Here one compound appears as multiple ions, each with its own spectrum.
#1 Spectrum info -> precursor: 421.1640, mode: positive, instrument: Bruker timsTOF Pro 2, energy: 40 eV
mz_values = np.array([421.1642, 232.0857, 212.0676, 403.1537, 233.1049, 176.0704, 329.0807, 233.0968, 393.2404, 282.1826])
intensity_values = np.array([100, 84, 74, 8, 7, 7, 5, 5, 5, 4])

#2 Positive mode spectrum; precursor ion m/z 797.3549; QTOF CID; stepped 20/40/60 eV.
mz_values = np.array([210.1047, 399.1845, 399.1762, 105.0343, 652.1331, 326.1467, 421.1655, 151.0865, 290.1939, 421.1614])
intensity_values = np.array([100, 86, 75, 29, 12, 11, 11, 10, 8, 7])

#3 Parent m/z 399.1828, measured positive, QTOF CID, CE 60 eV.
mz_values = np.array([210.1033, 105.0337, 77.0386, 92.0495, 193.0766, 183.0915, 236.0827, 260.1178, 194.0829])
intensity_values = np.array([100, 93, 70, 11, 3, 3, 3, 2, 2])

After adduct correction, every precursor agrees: 398.1748 from 421.1640 as [M+Na]+; 398.1738 from 797.3549 as [2M+H]+; 398.1755 from 399.1828 as [M+H]+.
Formula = C24H22N4O2
Fragments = from the [M+Na]+ precursor, 403.1537 C24H20N4NaO+; 232.0857 C13H11N3Na+; 212.0676 C11H11NNaO2+
Smiles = O=C(CCCNC(=O)c1ccccc1)Nc1ccccc1-c1nc2ccccc2[nH]1
